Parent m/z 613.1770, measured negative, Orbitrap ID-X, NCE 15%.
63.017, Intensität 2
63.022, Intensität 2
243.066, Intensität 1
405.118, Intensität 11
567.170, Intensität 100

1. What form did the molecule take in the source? [M+HCOO]-
2. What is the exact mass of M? 568.1792
3. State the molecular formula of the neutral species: C26H32O14
4. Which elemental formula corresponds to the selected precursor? C27H33O16-
5. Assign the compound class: Stilbene glycosides
6. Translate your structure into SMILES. OCC1OC(Oc2cc(O)cc(C=Cc3ccc(OC4OC(CO)C(O)C(O)C4O)cc3O)c2)C(O)C(O)C1O
7. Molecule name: Mulberroside A
